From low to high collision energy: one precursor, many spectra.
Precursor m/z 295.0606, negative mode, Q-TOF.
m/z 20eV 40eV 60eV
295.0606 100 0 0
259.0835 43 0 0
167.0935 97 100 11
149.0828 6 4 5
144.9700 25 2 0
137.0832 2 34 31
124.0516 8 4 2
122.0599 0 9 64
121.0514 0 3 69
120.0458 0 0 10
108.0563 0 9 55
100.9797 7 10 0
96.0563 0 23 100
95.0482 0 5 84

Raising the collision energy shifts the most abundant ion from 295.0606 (C12H12ClN4O3-) to 96.0563 (C4H6N3-).
Precursor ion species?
[M-H]-
What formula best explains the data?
C12H13ClN4O3
Structure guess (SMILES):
Cc1n[nH]c(C2CN(C(=O)c3ccc(Cl)o3)CCO2)n1
